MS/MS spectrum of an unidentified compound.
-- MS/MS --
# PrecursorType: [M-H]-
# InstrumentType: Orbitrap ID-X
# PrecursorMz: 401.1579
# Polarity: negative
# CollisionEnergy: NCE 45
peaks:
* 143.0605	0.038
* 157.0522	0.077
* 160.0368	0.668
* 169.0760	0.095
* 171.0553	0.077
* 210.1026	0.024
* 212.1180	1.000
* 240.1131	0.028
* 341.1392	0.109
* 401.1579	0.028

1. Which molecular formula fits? C21H21F3N4O
2. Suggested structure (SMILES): O=C(CN1CCC(c2nc3ccccc3[nH]2)CC1)Nc1ccccc1C(F)(F)F
